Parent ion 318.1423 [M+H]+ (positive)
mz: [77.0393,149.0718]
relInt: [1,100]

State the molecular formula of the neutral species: C17H17F2N3O. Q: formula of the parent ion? C17H18F2N3O+. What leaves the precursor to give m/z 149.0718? C9H9F2N. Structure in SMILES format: O=C(c1cc2n(n1)CCCC2)N1CCc2c(F)ccc(F)c2C1. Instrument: Bruker timsTOF Pro 2. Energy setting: 40 eV. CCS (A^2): 171.5.
